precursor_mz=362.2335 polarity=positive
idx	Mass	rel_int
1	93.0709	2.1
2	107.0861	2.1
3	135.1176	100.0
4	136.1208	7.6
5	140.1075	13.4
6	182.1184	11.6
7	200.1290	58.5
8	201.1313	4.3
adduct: [M+H]+
neutral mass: 361.2253
candidate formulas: C21H31NO4 (+2.5 ppm), C19H36FNS2 (-3.0 ppm), C15H32N5O3P (+5.4 ppm), C22H32FNS (+6.3 ppm), C19H30F3NO2 (+9.3 ppm); 23 CHNOPSFCl formulas within 10 ppm
formula: C21H31NO4
precursor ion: C21H32NO4+
fragments: 200.1290 C10H18NO3+; 182.1184 C10H16NO2+; 140.1075 C8H14NO+; 135.1176 C10H15+
smiles: COC(=O)C1CC2C(CCC(C)N2C(=O)C2C3CC4CC(C3)CC2C4)O1
instrument: Bruker timsTOF Pro 2
collision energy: 40 eV
ccs: 180.8
